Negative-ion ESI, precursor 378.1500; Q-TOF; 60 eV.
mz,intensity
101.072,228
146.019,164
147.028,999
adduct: [M+HCOO]-
candidate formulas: C25H19N (+0.1 ppm), C17H23N3O2S (+2.1 ppm), C15H28NO3PS (-2.9 ppm); 47 CHNOPSFCl formulas within 10 ppm
formula: C17H23N3O2S
smiles: CCNC(=O)NC(C)(C)C(=O)NCCc1csc2ccccc12
